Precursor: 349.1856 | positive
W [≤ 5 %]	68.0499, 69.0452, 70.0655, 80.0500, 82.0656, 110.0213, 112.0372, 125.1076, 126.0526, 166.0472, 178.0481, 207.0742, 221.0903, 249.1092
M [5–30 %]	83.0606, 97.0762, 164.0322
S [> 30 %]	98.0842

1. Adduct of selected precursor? [M+H]+
2. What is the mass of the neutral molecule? 348.1773
3. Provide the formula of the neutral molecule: C15H23F3N4O2
4. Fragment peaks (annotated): 164.0322 C6H5F3NO+, 98.0842 C5H10N2+, 97.0762 C5H9N2+, 83.0606 C4H7N2+, 70.0655 C4H8N+
5. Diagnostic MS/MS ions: 70.0655 = pyrrolinium (proline/pyrrolidine immonium)
6. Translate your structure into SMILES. O=C(CN1CCN(C2CCN(CC(F)(F)F)C2=O)CC1)NC1CC1
7. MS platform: Bruker timsTOF Pro 2
8. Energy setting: 60 eV
9. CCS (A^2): 179.1
